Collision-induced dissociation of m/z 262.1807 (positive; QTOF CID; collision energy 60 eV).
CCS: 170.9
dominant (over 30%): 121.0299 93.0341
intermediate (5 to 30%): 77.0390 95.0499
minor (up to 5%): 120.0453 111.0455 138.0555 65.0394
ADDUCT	[M+H]+
FORMULA	C16H23NO2
RDBE	6
GROUPS	amide; benzene ring
SMILES	CC(C)Oc1ccc(C(=O)NC2CCCCC2)cc1
